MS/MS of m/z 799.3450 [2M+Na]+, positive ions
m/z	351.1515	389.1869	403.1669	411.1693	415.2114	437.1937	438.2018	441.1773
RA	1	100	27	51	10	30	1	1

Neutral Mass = 388.1787
Formula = C24H24N2O3
Instrument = Bruker timsTOF Pro 2
Collision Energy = 20 eV
Ccs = 271.2
